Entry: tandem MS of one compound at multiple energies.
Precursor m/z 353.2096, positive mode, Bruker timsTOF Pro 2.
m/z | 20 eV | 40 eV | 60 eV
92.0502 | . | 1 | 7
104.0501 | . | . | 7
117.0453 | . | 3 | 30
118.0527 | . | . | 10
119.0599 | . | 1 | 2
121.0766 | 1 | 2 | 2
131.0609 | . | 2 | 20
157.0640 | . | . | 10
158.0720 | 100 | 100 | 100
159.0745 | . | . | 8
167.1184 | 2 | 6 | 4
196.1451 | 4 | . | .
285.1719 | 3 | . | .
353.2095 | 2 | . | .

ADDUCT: [M+H]+
FORMULA: C19H24N6O
NAME: [(1H-imidazol-2-yl)(pyridin-2-yl)methyl]({[(2R,3S)-2-(1-methyl-1H-pyrazol-5-yl)oxan-3-yl]methyl})amine
SMILES: Cn1nccc1C1OCCCC1CNC(c1ccccn1)c1ncc[nH]1
